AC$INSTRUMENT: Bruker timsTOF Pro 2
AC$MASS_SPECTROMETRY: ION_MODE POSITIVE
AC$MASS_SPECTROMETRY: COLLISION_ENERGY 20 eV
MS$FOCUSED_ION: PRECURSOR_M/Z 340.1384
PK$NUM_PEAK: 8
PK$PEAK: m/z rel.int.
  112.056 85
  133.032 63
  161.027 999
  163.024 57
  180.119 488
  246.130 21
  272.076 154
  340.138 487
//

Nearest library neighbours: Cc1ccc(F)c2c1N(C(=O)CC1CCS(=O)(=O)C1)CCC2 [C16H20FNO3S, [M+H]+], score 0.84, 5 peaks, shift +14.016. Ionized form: [M+H]+. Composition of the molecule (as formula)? C17H22FNO3S. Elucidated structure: O=C(CC1CCS(=O)(=O)C1)N(c1ccccc1F)C1CCCC1. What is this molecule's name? N-cyclopentyl-2-(1,1-dioxo-1lambda6-thiolan-3-yl)-N-(2-fluorophenyl)acetamide.
